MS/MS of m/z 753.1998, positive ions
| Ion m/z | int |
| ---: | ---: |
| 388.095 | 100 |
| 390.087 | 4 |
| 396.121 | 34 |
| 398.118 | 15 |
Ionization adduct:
[2M+Na]+
Composition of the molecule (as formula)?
C16H19N3O5S
What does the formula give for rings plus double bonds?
9
MS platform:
Bruker timsTOF Pro 2
Collision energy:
60 eV
CCS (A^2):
259.3
